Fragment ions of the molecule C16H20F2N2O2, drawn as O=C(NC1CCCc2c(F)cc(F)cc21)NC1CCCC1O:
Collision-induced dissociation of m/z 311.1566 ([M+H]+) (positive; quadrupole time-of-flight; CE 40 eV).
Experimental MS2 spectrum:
Product m/z: 167.0675 165.0517 147.0613 127.0876 127.0364 84.0818
Relative intensity: 1.000 0.022 0.029 0.022 0.329 0.531
Ion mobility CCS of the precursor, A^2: 170.4
